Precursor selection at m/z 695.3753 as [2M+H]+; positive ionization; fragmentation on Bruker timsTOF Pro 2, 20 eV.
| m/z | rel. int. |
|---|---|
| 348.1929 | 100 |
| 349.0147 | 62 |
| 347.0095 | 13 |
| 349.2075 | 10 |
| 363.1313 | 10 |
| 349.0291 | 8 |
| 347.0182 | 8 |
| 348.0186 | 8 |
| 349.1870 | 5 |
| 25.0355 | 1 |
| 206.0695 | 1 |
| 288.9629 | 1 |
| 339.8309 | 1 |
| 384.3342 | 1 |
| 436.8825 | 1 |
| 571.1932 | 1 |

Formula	C18H25N3O4
Precursor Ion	C36H51N6O8+
Smiles	CCC1CN(C(=O)c2cnc(OCC3CC3)cn2)CC2(CCOC2)O1
